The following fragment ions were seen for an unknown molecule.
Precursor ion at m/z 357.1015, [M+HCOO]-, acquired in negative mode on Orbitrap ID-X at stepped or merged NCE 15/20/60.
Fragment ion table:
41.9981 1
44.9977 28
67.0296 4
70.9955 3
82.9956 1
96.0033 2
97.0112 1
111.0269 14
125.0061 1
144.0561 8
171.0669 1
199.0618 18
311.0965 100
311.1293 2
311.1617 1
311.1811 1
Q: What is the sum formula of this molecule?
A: C16H16N4OS
Q: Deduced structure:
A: Cc1cc(C(=O)NCc2ccc(-n3ccnc3)nc2)sc1C
